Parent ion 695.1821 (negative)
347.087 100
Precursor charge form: [2M-H]-. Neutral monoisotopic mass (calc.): 348.0944. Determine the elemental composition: C17H17FN2O3S. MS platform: Bruker timsTOF Pro 2. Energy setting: 20 eV. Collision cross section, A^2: 248.1.
